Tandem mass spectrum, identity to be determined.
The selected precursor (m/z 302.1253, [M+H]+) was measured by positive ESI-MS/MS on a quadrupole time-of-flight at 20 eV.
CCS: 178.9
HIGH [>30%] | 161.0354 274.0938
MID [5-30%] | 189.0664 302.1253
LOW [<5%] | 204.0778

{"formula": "C14H15N5O3", "groups": "amide; benzene ring; imidazole", "smiles": "CCOc1nc2cc(C(=O)NC(C)c3ncon3)ccc2[nH]1"}
